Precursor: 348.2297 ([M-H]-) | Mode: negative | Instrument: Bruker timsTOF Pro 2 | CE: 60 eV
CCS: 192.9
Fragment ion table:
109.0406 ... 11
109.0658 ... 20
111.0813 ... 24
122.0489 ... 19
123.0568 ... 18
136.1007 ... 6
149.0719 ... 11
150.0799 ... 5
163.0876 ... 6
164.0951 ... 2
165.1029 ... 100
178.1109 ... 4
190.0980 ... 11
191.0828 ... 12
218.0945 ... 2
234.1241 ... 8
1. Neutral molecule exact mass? 349.2365
2. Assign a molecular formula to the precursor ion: C19H30N3O3-
3. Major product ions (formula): 165.1029 C9H13N2O-; 111.0813 C7H11O-; 109.0658 C7H9O-
4. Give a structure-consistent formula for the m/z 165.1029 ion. C9H13N2O-
5. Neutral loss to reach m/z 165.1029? C10H17NO2
6. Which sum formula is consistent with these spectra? C19H31N3O3
7. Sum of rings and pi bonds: 6
8. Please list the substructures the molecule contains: amide; pyrimidine
9. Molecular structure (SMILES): Cc1nc(C(C)(C)C)[nH]c(=O)c1C(=O)NCCOC1CCCCC1C
